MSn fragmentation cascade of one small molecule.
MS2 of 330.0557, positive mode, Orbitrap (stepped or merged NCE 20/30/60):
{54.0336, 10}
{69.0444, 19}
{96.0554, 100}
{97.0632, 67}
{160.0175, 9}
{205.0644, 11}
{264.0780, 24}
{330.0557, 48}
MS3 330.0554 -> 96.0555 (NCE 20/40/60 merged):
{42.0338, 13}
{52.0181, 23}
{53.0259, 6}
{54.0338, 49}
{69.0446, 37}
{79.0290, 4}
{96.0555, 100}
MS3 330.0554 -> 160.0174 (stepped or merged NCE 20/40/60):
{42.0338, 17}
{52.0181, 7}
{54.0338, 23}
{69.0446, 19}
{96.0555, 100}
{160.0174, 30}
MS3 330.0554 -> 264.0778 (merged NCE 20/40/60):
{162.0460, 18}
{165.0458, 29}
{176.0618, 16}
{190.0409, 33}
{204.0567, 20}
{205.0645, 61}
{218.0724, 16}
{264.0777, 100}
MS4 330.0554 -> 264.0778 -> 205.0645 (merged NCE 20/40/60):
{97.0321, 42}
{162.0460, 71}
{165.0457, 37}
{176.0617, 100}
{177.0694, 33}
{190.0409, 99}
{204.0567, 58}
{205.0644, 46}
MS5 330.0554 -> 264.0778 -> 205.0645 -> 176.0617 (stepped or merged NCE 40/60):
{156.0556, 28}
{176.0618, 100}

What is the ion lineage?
C12H13FN3O5S+ -(C8H7FO5S)-> C4H6N3+
C12H13FN3O5S+ -(C8H7FO3)-> C4H6N3O2S+
{"adduct": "[M+H]+", "formula": "C12H12FN3O5S", "smiles": "Cn1ccc(NS(=O)(=O)c2ccc(OCC(=O)O)c(F)c2)n1"}
